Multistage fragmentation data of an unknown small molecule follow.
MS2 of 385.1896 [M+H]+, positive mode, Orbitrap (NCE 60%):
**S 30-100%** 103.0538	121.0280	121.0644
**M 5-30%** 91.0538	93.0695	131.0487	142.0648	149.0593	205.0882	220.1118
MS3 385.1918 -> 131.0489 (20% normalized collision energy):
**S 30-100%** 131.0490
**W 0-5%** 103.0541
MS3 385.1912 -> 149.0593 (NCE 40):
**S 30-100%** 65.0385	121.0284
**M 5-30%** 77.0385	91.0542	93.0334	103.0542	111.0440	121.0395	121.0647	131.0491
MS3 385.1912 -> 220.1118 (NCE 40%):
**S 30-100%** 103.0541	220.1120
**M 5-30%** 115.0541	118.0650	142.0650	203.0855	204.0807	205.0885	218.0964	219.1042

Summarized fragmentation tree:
C25H25N2O2+ -(C16H18N2O)-> C9H7O+
C25H25N2O2+ -(C16H16N2)-> C9H9O2+
C25H25N2O2+ -(C9H11NO2)-> C16H14N+
Q: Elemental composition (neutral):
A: C25H24N2O2
Q: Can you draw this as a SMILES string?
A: c1ccccc1C(CNC(=O)c1ccccc1OCC)c1c[nH]c2ccccc12
